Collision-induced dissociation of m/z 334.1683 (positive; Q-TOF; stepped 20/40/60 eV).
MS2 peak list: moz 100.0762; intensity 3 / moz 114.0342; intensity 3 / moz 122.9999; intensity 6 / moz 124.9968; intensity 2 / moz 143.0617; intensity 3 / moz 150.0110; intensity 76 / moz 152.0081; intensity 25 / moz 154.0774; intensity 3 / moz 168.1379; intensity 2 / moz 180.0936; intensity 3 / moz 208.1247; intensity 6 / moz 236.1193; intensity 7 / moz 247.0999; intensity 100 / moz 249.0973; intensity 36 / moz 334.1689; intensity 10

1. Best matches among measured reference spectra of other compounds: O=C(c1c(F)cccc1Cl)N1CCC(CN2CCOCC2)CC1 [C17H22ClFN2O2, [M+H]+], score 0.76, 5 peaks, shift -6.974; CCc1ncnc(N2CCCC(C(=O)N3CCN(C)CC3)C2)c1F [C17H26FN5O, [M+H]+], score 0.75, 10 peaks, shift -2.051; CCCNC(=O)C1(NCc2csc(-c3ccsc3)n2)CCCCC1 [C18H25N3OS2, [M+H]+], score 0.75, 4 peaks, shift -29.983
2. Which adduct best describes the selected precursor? [M+H]+
3. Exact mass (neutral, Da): 333.1608
4. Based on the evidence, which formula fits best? C18H24ClN3O
5. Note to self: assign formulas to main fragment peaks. 247.0999 C14H16ClN2+; 150.0110 C8H5ClN+; 122.9999 C7H4Cl+
6. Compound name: 5-chloro-2-({4-[(morpholin-4-yl)methyl]piperidin-1-yl}methyl)benzonitrile
7. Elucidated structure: N#Cc1cc(Cl)ccc1CN1CCC(CN2CCOCC2)CC1
